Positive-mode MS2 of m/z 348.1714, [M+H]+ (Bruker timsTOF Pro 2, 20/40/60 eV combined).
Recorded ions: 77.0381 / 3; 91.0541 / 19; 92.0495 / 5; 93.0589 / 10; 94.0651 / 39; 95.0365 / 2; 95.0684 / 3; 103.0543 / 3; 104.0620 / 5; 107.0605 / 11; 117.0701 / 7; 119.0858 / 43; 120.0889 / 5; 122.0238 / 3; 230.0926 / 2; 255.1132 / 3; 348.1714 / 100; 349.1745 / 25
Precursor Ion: C21H22N3O2+
Diagnostic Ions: 91.0541 = benzyl/tropylium, 77.0381 = phenyl
Formula: C21H21N3O2
Smiles: CCc1ccc(CN(Cc2cccnc2)C(=O)c2cc[nH]c(=O)c2)cc1
